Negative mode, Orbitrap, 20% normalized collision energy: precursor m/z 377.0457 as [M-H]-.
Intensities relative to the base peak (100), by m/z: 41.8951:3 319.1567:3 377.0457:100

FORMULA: C17H18N2O2S3
PRECURSOR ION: C17H17N2O2S3-
RDBE: 10
